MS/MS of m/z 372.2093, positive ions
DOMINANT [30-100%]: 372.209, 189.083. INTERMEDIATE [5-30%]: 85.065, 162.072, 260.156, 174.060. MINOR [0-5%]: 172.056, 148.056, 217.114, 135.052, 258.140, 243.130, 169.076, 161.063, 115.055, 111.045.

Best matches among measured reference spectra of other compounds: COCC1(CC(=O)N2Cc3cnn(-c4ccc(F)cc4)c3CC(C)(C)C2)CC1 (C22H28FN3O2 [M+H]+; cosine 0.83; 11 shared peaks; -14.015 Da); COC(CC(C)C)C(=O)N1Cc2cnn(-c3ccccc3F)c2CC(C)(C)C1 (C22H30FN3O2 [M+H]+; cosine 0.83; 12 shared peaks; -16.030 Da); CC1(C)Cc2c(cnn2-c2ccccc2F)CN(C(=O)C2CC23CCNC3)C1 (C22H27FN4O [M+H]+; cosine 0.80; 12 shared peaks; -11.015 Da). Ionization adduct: [M+H]+. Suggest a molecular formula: C21H26FN3O2. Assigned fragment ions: 260.156 C15H19FN3+; 189.083 C11H10FN2+; 85.065 C5H9O+. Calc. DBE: 10. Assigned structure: CC1CCOC1C(=O)N1Cc2cnn(-c3ccc(F)cc3)c2CC(C)(C)C1. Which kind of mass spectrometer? Bruker timsTOF Pro 2. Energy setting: stepped 20/40/60 eV. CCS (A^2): 189.1.
